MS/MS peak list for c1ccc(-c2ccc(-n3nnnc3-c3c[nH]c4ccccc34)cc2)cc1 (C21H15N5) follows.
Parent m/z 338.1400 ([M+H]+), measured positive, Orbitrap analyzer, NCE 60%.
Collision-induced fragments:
Product m/z|Relative intensity|annotation
141.0699|100|
167.0731|51|
168.0810|36|
310.1345|23|
295.1237|22|
152.0622|11|C12H8+
116.0494|11|C8H6N+
194.0841|10|
143.0605|9|
131.0604|9|
309.1268|8|
153.0700|7|C12H9+
